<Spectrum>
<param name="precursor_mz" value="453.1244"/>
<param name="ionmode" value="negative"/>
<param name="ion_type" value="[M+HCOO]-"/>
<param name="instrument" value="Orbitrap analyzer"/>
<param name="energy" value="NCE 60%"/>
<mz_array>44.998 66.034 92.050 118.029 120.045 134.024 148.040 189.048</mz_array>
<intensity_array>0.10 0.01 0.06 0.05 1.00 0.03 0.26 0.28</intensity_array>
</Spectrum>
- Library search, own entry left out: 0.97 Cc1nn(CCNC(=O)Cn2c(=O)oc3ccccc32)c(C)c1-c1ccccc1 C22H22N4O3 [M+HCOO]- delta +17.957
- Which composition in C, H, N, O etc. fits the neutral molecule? C21H20N4O3S
- Unsaturation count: 14
- Resolved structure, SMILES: C1CC1c1cc(-c2cccs2)nn1CCNC(=O)Cn1c(=O)oc2ccccc21
